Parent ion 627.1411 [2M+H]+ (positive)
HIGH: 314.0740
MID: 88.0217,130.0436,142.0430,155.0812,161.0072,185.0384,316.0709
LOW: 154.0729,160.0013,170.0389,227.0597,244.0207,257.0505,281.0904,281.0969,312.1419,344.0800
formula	C11H15N5O2S2
precursor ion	C22H31N10O4S4+
fragments	314.0740 C11H16N5O2S2+, 155.0812 C7H11N2O2+, 130.0436 C4H8N3S+
smiles	CCNc1nnc(SCc2cc(=O)n(C)c(=O)n2C)s1
instrument	Bruker timsTOF Pro 2
collision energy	stepped 20/40/60 eV
ccs	229.4
